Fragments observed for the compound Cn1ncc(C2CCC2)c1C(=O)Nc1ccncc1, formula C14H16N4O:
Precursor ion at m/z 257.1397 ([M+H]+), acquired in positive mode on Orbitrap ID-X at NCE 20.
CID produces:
**big peaks (over 30%)** 257.140 [C14H17N4O+]
**mid-size peaks (5 to 30%)** 96.044; 163.087 [C9H11N2O+]; 229.109 [C12H13N4O+]; 121.039 [C6H5N2O+]; 135.092 [C8H11N2+]
